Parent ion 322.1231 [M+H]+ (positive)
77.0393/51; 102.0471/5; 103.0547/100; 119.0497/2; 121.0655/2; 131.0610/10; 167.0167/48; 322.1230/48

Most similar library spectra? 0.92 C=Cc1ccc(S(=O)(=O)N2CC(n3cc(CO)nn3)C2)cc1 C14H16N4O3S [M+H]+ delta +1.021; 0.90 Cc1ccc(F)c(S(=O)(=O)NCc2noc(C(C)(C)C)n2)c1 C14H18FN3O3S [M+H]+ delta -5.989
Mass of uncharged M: 321.1147
Which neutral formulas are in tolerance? C13H13F2N7O (+2.7 ppm), C12H18ClF2N5O (-3.0 ppm), C15H19N3O3S (+3.5 ppm), C14H21ClFNO4 (+4.7 ppm), C12H20F5NOS (-8.6 ppm); 53 CHNOPSFCl formulas within 10 ppm
From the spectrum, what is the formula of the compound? C15H19N3O3S
Fragment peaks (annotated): 167.0167 C8H7O2S+, 103.0547 C8H7+, 77.0393 C6H5+
Identify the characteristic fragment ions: 77.0393 = phenyl
In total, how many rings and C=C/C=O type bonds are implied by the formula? 8
Enter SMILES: N(c1nnc(CCC(C)C)o1)S(=O)(=O)c1ccc(C=C)cc1
MS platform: Bruker timsTOF Pro 2
Which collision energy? stepped 20/40/60 eV
Collision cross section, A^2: 180.5
